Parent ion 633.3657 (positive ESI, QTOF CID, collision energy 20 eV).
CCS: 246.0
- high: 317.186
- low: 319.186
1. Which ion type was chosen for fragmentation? [2M+H]+
2. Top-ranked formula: C18H24N2O3
3. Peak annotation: 317.186 C18H25N2O3+
4. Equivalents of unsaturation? 8
